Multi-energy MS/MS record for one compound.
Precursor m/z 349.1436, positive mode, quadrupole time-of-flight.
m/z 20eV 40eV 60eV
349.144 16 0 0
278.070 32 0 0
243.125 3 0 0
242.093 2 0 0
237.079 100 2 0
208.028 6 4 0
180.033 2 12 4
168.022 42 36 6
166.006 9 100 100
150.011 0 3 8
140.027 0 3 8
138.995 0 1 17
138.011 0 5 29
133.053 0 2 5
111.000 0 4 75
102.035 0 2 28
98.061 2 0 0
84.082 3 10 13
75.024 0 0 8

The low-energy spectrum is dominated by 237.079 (C12H14ClN2O+), the high-energy spectrum by 166.006 (C8H5ClNO+).
{"adduct": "[M+H]+", "fragments": "278.070 C13H13ClN3O2+; 237.079 C12H14ClN2O+; 180.033 C8H7ClN3+; 168.022 C8H7ClNO+; 166.006 C8H5ClNO+; 138.995 C7H4ClO+; 138.011 C7H5ClN+; 111.000 C6H4Cl+", "formula": "C17H21ClN4O2", "smiles": "CC(C)c1nc(CNc2ccc(Cl)cc2C(=O)N2CCCC2)no1"}
